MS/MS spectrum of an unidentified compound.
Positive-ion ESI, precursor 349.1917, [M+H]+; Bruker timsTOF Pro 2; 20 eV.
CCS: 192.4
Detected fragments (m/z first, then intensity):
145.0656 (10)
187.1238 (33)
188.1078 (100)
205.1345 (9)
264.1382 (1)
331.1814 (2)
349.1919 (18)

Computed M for [M+H]+: 349.1917 - 1.0073 = 348.1844
Tolerance 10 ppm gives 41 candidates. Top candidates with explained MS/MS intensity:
C19H25FN2O3 -1.4 ppm, 98%
C10H27F2N6O3P -1.7 ppm, 98%
C22H24N2O2 +1.9 ppm, 99%
C15H21FN8O +6.3 ppm, 99%
C19H28N2O2S -7.8 ppm, 98%
Parsimony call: C22H24N2O2 (+1.9 ppm, RDBE 12) beats C15H21FN8O, which covers the fragments equally but needs more heteroatom kinds.
Going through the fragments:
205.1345 C12H17N2O+, loss of C10H8O
188.1078 C12H14NO+, loss of C10H11NO
187.1238 C12H15N2+, loss of C10H10O2
145.0656 C10H9O+, loss of C12H16N2O
With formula C22H24N2O2, the structure that explains the spectrum is O=C(NC(CN1CCCC1=O)c1ccccc1)C1CC1c1ccccc1.
